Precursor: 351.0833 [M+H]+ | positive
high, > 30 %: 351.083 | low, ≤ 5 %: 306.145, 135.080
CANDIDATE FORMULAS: C18H13F3O4 (-1.6 ppm), C13H19O9P (-1.8 ppm), C19H14F4S (+2.3 ppm), C13H11FN6O5 (-4.2 ppm); 66 CHNOPSFCl formulas within 5 ppm
FORMULA: C18H13F3O4
RDBE: 11
GROUPS: methoxy; benzene ring; trifluoromethyl
SMILES: COc1cc(C)c2c(=O)c(Oc3ccccc3)c(C(F)(F)F)oc2c1
INSTRUMENT: Orbitrap ID-X
COLLISION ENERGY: NCE 20%
